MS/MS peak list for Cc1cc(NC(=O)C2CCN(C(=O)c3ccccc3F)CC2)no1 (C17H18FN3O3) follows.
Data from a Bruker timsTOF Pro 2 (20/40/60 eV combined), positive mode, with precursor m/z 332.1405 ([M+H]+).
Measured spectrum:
74.0152 ... 23; 75.0231 ... 48; 95.0294 ... 269; 99.0556 ... 48; 123.0244 ... 1000; 206.0982 ... 228; 234.0932 ... 193; 332.1410 ... 145
CCS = 175.1
